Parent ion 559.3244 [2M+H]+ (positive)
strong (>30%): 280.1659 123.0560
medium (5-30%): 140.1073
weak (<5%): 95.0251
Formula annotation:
C14H21N3O3
Structure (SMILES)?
CCn1cc(C(=O)N2CCCCC2CCC(=O)O)cn1
Instrument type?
Bruker timsTOF Pro 2
CE:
stepped 20/40/60 eV
CCS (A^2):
225.0
